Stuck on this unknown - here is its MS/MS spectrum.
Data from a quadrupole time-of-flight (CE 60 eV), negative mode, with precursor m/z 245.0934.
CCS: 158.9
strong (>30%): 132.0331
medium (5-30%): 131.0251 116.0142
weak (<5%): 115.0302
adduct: [M-H]-
neutral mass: 246.1004
precursor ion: C13H13N2O3-
fragments: 132.0331 C7H4N2O-, 131.0251 C7H3N2O-, 116.0142 C7H2NO-, 115.0302 C7H3N2-
formula: C13H14N2O3
rdbe: 8
groups: amide; phenol; nitrile; benzene ring
smiles: C1CCC(C(=O)Nc2cc(C#N)ccc2O)CO1
